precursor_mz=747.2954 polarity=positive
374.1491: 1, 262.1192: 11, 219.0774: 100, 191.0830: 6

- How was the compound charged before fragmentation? [2M+H]+
- Best-fit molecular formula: C19H20FN3O4
- What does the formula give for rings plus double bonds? 11
- SMILES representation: c1cccc(OCCNC(=O)c2cc(NC(C)=O)cc(NC(C)=O)c2)c1F
- MS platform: Bruker timsTOF Pro 2
- Energy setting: 60 eV
- CCS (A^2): 259.3
